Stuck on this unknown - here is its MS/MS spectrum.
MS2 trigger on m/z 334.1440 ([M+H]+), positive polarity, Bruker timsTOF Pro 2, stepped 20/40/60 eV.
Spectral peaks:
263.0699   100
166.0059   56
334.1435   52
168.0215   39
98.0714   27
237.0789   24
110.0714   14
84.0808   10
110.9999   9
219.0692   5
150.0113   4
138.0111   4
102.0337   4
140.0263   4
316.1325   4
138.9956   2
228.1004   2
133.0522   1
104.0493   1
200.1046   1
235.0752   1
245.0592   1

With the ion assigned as [M+H]+, the free molecule has mass 334.1440 - 1.0073 = 333.1367.
formula_candidates=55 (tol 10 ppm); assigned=C16H20ClN5O; error=+3.3 ppm; rdbe=9
So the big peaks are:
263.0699 C12H12ClN4O+, loss of pyrrolidine (C4H9N)
237.0789 C12H14ClN2O+, loss of C4H7N3
168.0215 C8H7ClNO+, loss of C8H14N4
166.0059 C8H5ClNO+, loss of C8H16N4
110.9999 C6H4Cl+, loss of C10H17N5O
110.0714 C5H8N3+, loss of C11H13ClN2O
98.0714 C4H8N3+, loss of C12H13ClN2O
Likely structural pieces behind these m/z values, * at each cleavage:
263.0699 *C(=O)c1cc(Cl)ccc1NCc1nnc(C)n1C
237.0789 *CNc1ccc(Cl)cc1C(=O)N1CCCC1
168.0215 *CNc1ccc(Cl)cc1C(*)=O
166.0059 *CNc1ccc(Cl)cc1C(*)=O
Our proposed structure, Cc1nnc(CNc2ccc(Cl)cc2C(=O)N2CCCC2)n1C, matches the formula C16H20ClN5O.
